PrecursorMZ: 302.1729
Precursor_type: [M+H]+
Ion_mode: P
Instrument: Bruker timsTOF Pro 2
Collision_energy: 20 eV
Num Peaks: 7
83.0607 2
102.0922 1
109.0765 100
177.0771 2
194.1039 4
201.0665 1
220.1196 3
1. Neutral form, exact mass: 301.1651
2. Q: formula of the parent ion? C14H20N7O+
3. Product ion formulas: 194.1039 C8H12N5O+; 109.0765 C6H9N2+
4. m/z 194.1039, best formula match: C8H12N5O+
5. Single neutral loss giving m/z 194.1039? C6H8N2
6. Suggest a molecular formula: C14H19N7O
7. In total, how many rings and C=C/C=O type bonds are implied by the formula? 9
8. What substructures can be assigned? nitrile; urea; pyrazole
9. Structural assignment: CC(NC(=O)Nc1nn(C(C)C)cc1C#N)c1cnn(C)c1
10. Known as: 3-[4-cyano-1-(propan-2-yl)-1H-pyrazol-3-yl]-1-[1-(1-methyl-1H-pyrazol-4-yl)ethyl]urea
